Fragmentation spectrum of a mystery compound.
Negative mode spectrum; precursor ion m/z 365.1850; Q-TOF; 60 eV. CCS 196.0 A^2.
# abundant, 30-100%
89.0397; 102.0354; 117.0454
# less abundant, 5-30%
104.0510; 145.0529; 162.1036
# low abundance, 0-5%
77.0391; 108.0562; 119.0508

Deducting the [M-H]- adduct from the precursor gives 365.1850 + 1.0073 = 366.1923 Da.
10 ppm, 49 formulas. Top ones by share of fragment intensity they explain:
C18H22N8O +1.7 ppm, 100%
C18H30N4S2 +3.0 ppm, 100%
C17H26N4O5 +5.3 ppm, 100%
Candidates C18H22N8O and C18H30N4S2 explain the spectrum equally; C18H22N8O is correct (+1.7 ppm, RDBE 12).
Fragment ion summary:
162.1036 C9H12N3-, loss of C9H9N5O
145.0529 C7H5N4-, loss of C11H16N4O
117.0454 C7H5N2-, loss of C11H16N6O
77.0391 C6H5-, loss of C12H16N8O
Our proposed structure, CC(C)c1nnc2n1CC(NC(=O)Cn1nnc(-c3ccccc3)n1)CC2, matches the formula C18H22N8O.
